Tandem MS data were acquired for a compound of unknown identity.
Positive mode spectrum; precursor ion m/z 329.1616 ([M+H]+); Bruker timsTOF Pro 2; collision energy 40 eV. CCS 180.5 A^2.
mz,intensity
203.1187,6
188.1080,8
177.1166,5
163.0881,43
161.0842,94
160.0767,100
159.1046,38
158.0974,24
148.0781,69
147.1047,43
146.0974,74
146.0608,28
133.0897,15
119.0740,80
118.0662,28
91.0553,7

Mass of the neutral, [M+H]+ basis: 329.1616 - 1.0073 = 328.1543 Da
44 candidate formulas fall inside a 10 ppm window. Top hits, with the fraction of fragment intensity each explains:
C14H21FN4O4 -1.1 ppm, 100%
C17H20N4O3 +2.4 ppm, 100%
C15H25N2O4P -2.7 ppm, 100%
C12H21ClN8O +5.0 ppm, 100%
C11H21N8O2P +5.5 ppm, 100%
Result: C17H20N4O3 (+2.4 ppm, RDBE 10). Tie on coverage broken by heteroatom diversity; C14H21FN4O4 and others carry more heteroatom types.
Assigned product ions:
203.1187 C12H15N2O+, loss of C5H6N2O2
163.0881 C9H11N2O+, loss of C8H10N2O2
160.0767 C10H10NO+, loss of C7H11N3O2
148.0781 C9H10NO+, loss of C8H11N3O2
146.0608 C9H8NO+, loss of C8H13N3O2
119.0740 C8H9N+, loss of C9H12N3O3
118.0662 C8H8N+, loss of C9H13N3O3
Rough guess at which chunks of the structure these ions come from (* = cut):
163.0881 *NC(=O)c1ccnc(C2CC2)c1
148.0781 *C(=O)c1ccnc(C2CC2)c1
146.0608 *C(=O)c1ccnc(C2CC2)c1
119.0740 *c1ccnc(C2CC2)c1
Spectrum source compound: C1(Oc2cnn(C)c2)COCC1NC(=O)c1ccnc(C2CC2)c1, C17H20N4O3.
